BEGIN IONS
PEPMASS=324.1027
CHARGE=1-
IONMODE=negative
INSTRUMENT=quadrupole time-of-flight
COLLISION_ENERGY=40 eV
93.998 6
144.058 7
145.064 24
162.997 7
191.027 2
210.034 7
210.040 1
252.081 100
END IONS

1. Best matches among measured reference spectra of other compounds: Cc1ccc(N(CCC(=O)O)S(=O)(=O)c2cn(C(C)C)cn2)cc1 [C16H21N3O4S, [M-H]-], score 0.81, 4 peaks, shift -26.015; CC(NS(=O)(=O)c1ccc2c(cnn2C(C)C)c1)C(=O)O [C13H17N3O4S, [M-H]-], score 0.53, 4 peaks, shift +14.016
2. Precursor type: [M-H]-
3. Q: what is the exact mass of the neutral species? 325.1096
4. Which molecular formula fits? C14H19N3O4S
5. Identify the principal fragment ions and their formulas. 252.081 C11H14N3O2S-; 210.034 C8H8N3O2S-; 162.997 C7H3N2OS-
6. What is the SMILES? CC(C)n1ncc2cc(S(=O)(=O)N(C)CCC(=O)O)ccc21
